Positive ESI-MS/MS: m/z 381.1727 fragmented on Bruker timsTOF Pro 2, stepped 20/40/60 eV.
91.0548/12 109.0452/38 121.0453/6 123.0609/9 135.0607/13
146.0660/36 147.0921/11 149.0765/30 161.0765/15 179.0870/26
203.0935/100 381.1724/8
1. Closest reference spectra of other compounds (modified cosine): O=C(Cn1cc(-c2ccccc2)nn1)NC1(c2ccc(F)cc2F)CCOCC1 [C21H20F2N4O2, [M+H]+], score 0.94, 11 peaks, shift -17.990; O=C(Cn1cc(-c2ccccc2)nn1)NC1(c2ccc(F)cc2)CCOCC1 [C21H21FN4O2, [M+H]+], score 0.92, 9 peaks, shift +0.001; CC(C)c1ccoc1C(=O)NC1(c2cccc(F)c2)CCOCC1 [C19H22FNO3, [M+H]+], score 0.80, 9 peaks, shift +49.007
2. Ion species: [M+H]+
3. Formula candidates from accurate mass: C21H21FN4O2 (+1.5 ppm), C15H26ClFN4O4 (+7.3 ppm), C13H28ClF3N4OS (+7.8 ppm), C13H22F2N6O5 (+9.1 ppm); 97 CHNOPSFCl formulas within 10 ppm
4. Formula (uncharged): C21H21FN4O2
5. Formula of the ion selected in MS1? C21H22FN4O2+
6. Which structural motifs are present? amide, benzene ring, aryl fluoride
7. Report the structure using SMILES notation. O=C(Cn1cc(-c2ccccc2)nn1)NC1(c2cccc(F)c2)CCOCC1
